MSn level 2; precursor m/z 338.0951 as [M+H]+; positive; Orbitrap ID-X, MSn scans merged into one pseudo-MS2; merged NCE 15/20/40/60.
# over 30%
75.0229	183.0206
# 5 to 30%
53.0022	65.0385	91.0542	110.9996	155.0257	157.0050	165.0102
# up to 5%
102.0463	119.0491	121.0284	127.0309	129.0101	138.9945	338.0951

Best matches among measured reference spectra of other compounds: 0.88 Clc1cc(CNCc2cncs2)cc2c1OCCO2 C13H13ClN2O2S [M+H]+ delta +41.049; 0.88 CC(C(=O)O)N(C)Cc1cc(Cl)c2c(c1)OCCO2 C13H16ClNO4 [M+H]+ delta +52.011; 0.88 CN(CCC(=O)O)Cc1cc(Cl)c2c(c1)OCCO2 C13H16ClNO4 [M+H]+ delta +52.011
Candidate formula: C17H17ClFNO3
Any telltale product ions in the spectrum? 91.0542 = benzyl/tropylium
In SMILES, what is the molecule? OC(CNCc1cc(Cl)c2c(c1)OCCO2)c1ccccc1F
